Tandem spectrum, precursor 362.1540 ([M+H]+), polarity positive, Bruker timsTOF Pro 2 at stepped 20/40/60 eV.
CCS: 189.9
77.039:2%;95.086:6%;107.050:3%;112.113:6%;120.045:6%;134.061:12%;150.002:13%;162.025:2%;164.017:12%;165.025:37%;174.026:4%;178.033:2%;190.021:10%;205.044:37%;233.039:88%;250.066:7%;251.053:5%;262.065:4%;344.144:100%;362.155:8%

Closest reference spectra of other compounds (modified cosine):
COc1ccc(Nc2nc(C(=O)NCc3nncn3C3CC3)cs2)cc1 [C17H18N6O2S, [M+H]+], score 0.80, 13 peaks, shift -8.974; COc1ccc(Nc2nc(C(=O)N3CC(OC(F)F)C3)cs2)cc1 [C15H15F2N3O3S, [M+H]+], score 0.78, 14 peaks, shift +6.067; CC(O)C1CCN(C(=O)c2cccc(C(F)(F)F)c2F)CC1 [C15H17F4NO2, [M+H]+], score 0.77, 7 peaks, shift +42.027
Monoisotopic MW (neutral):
361.1460
Possible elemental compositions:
C18H23N3O3S (+2.0 ppm), C14H27F3NO2PS (+4.2 ppm), C15H19N7O4 (-8.7 ppm); 78 CHNOPSFCl formulas within 10 ppm
Empirical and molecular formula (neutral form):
C18H23N3O3S
Annotated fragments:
344.144 C18H22N3O2S+; 250.066 C11H12N3O2S+; 233.039 C11H9N2O2S+; 205.044 C10H9N2OS+; 190.021 C9H6N2OS+; 165.025 C8H7NOS+; 164.017 C8H6NOS+; 150.002 C7H4NOS+
Proposed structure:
O(C)c1ccc(Nc2nc(C(=O)N3CCCC3C(C)(C)O)cs2)cc1
